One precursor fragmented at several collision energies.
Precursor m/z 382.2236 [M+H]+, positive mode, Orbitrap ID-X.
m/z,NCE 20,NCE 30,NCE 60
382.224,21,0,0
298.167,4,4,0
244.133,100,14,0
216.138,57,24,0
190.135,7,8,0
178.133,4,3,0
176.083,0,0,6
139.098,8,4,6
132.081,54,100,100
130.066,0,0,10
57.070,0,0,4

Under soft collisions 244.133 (C15H18NO2+) leads; under hard collisions 132.081 (C9H10N+) leads.
Question: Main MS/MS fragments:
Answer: 244.133 C15H18NO2+, 216.138 C14H18NO+, 132.081 C9H10N+, 130.066 C9H8N+
Question: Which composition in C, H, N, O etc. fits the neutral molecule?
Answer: C21H27N5O2
Question: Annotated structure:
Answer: Cc1nnc2n1CCN(C(=O)C1Cc3ccccc3CN1C(=O)CC(C)C)C2
